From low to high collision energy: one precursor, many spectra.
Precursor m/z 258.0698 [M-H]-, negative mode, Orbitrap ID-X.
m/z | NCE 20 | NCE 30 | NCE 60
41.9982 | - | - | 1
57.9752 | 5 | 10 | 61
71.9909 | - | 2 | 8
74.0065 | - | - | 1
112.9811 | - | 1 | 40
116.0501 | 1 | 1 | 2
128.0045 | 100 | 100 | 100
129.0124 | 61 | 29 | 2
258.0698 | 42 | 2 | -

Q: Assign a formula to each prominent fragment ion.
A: 129.0124 C4H5N2OS-, 128.0045 C4H4N2OS-, 112.9811 C3HN2OS-, 57.9752 CNS-
Q: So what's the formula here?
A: C13H13N3OS
Q: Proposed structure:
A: CN1C(=O)C(Cc2c[nH]c3ccccc23)NC1=S
Q: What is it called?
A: Necrostatin-1
